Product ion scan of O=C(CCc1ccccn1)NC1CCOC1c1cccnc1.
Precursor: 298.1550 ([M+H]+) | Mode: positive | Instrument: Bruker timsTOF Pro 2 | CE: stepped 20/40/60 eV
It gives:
m/z=298.1555; ab=168
m/z=134.0603; ab=999
m/z=106.0656; ab=673
m/z=92.0501; ab=22
m/z=78.0344; ab=136
Collision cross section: 165.1
